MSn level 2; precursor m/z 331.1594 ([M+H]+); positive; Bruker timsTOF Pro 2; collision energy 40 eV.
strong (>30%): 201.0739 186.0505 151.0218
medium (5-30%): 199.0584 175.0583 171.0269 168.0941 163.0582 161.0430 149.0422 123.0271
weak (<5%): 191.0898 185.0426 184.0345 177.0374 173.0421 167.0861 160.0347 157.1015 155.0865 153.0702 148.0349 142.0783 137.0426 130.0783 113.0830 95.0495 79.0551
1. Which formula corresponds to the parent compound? C17H22N4OS
2. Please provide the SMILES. Cc1ccc(SC2CCCC2)c(C(=O)NCc2ncnn2C)c1
3. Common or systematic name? 2-(cyclopentylsulfanyl)-5-methyl-N-[(1-methyl-1H-1,2,4-triazol-5-yl)methyl]benzamide
